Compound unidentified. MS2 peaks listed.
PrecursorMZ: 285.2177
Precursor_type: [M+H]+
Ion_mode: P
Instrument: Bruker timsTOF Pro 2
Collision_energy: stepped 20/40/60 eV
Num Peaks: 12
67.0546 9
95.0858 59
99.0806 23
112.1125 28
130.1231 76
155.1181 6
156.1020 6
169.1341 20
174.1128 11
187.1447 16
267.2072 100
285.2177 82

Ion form [M+H]+; neutral M computed as 285.2177 - 1.0073 = 284.2104.
The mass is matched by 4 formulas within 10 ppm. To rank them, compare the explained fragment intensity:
C15H28N2O3 +1.5 ppm, 100%
C13H25FN6 -7.2 ppm, 63%
C8H25FN8O2 +6.9 ppm, 55%
For C15H28N2O3, m/z 267.2072 corresponds to C15H27N2O2+; C13H25FN6 offers no such fragment.
Highest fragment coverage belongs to C15H28N2O3, which deviates by +1.5 ppm and has RDBE 3.
Top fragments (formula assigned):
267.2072 C15H27N2O2+, loss of water (H2O)
130.1231 C7H16NO+, loss of C8H13NO2
112.1125 C7H14N+, loss of C8H15NO3
99.0806 C6H11O+, loss of C9H18N2O2
95.0858 C7H11+, loss of C8H18N2O3
Assign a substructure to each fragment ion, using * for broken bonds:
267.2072 *CC1CCCCC1NC(=O)CNC(=O)CC(C)(C)C
112.1125 *CC1CCCCC1N*
99.0806 *C(=O)CC(C)(C)C
95.0858 *CC1CCCCC1*
Correct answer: CC(C)(C)CC(=O)NCC(=O)NC1CCCCC1CO with formula C15H28N2O3
